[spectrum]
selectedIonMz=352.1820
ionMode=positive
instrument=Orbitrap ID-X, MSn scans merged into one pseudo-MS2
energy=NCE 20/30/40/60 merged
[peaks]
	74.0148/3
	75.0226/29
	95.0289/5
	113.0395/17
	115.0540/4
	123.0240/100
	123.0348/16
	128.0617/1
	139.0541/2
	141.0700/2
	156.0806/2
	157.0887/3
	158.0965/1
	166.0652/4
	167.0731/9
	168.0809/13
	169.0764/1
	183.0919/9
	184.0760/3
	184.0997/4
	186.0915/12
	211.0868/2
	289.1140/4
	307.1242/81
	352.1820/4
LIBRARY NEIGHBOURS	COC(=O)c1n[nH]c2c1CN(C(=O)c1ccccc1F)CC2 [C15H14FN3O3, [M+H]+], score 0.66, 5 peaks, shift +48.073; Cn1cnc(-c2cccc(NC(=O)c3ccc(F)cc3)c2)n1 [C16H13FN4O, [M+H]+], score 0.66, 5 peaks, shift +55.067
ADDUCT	[M+H]+
CANDIDATE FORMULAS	C21H22FN3O (+0.1 ppm), C24H21N3 (+3.3 ppm), C9H25F3N7O2P (-3.5 ppm), C14H19F2N9 (+4.5 ppm), C16H31ClNO3P (+4.9 ppm); 21 CHNOPSFCl formulas within 5 ppm
FORMULA	C21H22FN3O
SMILES	CN(C)C1CCc2[nH]c3ccc(NC(=O)c4ccc(F)cc4)cc3c2C1
